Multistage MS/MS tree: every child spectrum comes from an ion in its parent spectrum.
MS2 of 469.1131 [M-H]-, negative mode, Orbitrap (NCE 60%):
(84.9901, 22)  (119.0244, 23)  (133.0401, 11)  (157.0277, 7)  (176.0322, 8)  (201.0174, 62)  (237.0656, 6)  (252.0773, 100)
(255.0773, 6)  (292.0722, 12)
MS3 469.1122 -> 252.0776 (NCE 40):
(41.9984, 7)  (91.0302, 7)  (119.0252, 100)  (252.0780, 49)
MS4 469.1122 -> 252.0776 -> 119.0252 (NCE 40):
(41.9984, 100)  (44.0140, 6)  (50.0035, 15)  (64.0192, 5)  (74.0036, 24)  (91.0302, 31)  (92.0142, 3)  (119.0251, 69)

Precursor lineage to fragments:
C23H16F3N4O4- -(C9H6F3NO2)-> C14H10N3O2-
Q: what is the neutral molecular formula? C23H17F3N4O4. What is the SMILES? O=C(Cn1c(=O)n(Cc2ccccc2)c(=O)c2ncccc21)Nc1ccc(OC(F)(F)F)cc1.
